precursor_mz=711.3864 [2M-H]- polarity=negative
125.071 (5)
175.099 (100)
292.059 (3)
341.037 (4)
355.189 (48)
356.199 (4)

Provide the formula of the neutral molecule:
C18H24N6O2
Annotate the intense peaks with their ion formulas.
355.189 C18H23N6O2-, 175.099 C9H11N4-, 125.071 C6H9N2O-
Which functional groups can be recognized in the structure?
amide, pyridine
What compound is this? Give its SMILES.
CCCc1noc(CCCC(=O)Nc2ccc3nnc(C(C)C)n3c2)n1
MS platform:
Bruker timsTOF Pro 2
Collision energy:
60 eV
Collision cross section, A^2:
270.9
